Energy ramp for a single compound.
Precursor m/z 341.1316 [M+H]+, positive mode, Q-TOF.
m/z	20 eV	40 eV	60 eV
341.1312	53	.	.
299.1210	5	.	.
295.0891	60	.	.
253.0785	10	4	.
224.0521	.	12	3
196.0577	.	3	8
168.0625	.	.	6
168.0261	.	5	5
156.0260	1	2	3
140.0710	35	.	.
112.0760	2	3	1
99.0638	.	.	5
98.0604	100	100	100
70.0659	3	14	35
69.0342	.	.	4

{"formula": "C16H18F2N2O4", "name": "ethyl 2-(1-acetylpyrrolidine-3-amido)-4,5-difluorobenzoate", "smiles": "CCOC(=O)c1cc(F)c(F)cc1NC(=O)C1CCN(C(C)=O)C1"}
